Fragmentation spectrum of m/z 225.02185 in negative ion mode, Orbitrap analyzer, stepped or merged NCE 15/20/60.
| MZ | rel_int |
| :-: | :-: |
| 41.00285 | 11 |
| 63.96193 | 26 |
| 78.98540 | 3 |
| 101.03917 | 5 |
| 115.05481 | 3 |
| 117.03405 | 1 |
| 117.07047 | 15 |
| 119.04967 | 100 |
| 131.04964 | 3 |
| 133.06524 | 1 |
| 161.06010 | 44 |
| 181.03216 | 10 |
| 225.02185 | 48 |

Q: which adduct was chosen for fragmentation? [M-H]-. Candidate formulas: C11H3FN4O (+0.2 ppm), C7H8F2O6 (+1.0 ppm), C13H7ClN2 (-2.9 ppm), C10H10O4S (-3.8 ppm), C8H4F2N4O2 (-4.9 ppm); 8 CHNOPSFCl formulas within 5 ppm. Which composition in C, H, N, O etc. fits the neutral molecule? C10H10O4S. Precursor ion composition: C10H9O4S-. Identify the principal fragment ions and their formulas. 161.06010 C10H9O2-; 119.04967 C8H7O-; 63.96193 O2S-. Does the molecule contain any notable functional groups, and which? carboxylic acid, sulfone, benzene ring. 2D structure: O=S1(=O)CC(CC(=O)O)c2ccccc21.
